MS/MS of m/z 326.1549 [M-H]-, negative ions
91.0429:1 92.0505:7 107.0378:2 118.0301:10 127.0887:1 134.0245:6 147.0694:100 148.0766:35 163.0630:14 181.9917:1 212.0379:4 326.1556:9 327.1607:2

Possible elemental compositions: C23H21NO (-0.4 ppm), C15H25N3O3S (+1.6 ppm), C10H26ClN7OS (+4.2 ppm), C16H26NO4P (+6.8 ppm); 35 CHNOPSFCl formulas within 10 ppm. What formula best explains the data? C15H25N3O3S. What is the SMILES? O=S(=O)(NCCN(CC)CC)c1ccc(NC(=O)CC)cc1. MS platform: Bruker timsTOF Pro 2. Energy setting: 40 eV. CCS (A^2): 178.6.
